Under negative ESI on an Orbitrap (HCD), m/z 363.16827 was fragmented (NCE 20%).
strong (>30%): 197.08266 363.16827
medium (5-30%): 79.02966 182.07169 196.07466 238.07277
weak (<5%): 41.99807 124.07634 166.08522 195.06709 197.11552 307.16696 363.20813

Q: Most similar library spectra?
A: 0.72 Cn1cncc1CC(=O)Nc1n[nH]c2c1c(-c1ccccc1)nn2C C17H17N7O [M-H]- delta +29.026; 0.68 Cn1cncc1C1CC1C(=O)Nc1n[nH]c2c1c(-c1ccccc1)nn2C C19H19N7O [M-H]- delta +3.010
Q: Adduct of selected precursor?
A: [M-H]-
Q: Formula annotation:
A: C18H20N8O
Q: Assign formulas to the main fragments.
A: 238.07277 C12H8N5O-, 197.08266 C11H9N4-, 196.07466 C11H8N4-, 182.07169 C11H8N3-
Q: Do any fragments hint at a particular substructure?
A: 41.99807 = cyanate
Q: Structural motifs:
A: amide; benzene ring; pyrazole
Q: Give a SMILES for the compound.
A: Cc1c(C(=O)Nc2[nH]nc3c2c(-c2ccccc2)nn3C)nnn1C(C)C
